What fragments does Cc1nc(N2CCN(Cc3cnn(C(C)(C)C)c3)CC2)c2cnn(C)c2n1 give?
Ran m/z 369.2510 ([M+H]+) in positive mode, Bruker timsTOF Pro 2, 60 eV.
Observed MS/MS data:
STRONG (30-100%): 81.0458 [C4H5N2+],190.1096 [C9H12N5+]
MEDIUM (5-30%): 147.0676 [C7H7N4+],148.0752 [C7H8N4+],149.0829 [C7H9N4+],176.0942 [C8H10N5+],177.1011 [C8H11N5+],216.1249 [C11H14N5+],233.1517 [C11H17N6+]
WEAK (0-5%): 122.0719 [C6H8N3+],135.0672 [C6H7N4+],136.0754,163.0981 [C8H11N4+],164.0951 [C7H10N5+],178.1092 [C8H12N5+],231.1364 [C11H15N6+]
CCS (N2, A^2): 203.3
